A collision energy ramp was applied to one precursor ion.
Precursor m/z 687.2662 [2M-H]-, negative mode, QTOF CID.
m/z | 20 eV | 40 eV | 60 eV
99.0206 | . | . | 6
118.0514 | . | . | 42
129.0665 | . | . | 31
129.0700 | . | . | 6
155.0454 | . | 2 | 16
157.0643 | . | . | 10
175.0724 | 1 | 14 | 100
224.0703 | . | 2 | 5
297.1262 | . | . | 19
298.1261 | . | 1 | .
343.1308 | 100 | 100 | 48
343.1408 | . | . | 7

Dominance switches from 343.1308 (C18H19N2O5-) to 175.0724 (C6H11N2O4-) across the collision energy range.
Question: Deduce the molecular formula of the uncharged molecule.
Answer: C18H20N2O5
Question: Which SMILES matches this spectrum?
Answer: CC(O)(CNC(=O)CNC(=O)Cc1cccc2ccccc12)C(=O)O
